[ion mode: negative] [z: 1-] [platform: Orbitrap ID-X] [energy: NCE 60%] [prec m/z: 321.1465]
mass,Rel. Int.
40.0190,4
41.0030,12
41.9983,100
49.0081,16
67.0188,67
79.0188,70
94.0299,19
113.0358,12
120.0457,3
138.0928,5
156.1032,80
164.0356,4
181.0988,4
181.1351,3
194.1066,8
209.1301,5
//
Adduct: [M-H]-. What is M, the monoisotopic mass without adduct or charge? 322.1529. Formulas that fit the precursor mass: C9H20ClFN10 (-2.2 ppm), C14H27O6P (-2.3 ppm), C16H22N2O5 (+2.8 ppm); 19 CHNOPSFCl formulas within 5 ppm. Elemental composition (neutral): C16H22N2O5. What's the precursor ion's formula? C16H21N2O5-. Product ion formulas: 156.1032 C8H14NO2-, 94.0299 C5H4NO-, 79.0188 C5H3O-, 67.0188 C4H3O-, 41.9983 CNO-. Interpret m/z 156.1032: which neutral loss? C8H7NO3. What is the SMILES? C1CCN(C(=O)C(C)NC(=O)c2ccco2)CC1CCC(=O)O.
